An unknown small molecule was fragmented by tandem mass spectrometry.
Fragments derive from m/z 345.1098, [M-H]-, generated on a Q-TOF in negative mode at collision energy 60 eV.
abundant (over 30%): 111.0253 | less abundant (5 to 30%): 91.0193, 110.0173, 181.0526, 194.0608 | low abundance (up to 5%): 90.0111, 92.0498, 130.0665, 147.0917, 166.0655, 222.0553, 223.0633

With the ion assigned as [M-H]-, the free molecule has mass 345.1098 + 1.0073 = 346.1171.
The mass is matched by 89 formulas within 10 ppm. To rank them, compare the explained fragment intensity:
C13H15ClN10 +0.3 ppm, 100%
C17H18N2O6 +1.7 ppm, 100%
C18H14N6O2 -2.2 ppm, 100%
C18H19FN2O2S +5.6 ppm, 100%
Tie-break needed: C18H19FN2O2S = C13H15ClN10 on fragment coverage. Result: C18H19FN2O2S (+5.6 ppm, RDBE 10).
Fragment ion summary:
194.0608 C13H8NO-, loss of C5H10FNOS
181.0526 C12H7NO-, loss of C6H11FNOS
111.0253 C6H4FO-, loss of C12H14N2OS
110.0173 C6H3FO-, loss of C12H15N2OS
91.0193 C6H3O-, loss of C12H15FN2OS
These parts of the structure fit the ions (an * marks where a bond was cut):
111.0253 *c1ccc(O)cc1F
110.0173 *c1ccc(O)cc1F
91.0193 *c1ccc(O)cc1*
The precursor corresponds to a C18H19FN2O2S species with structure O=C(Nc1ccccc1CN1CCSCC1)c1ccc(O)cc1F.
